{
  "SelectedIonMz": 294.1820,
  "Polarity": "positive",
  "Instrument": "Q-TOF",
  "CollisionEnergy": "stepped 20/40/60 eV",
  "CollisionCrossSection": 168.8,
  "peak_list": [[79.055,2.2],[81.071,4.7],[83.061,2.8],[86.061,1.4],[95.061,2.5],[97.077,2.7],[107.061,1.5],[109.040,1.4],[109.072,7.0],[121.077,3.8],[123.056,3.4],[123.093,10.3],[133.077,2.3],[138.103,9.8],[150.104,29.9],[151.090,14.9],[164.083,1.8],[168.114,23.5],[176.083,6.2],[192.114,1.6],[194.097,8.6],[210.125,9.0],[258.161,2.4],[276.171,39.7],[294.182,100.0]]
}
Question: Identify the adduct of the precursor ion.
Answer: [M+H]+
Question: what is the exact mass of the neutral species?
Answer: 293.1739
Question: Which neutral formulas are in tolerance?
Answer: C12H24FN3O4 (-1.2 ppm), C15H23N3O3 (+2.7 ppm), C9H24N7O2P (+6.2 ppm), C10H21F2N7O (-9.7 ppm); 14 CHNOPSFCl formulas within 10 ppm
Question: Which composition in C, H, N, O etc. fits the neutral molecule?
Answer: C15H23N3O3
Question: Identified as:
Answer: 2-(1-hydroxycyclopentyl)-N-[(2S,3S)-2-(1-methyl-1H-imidazol-2-yl)oxolan-3-yl]acetamide
Question: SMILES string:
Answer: Cn1ccnc1C1OCCC1NC(=O)CC1(O)CCCC1
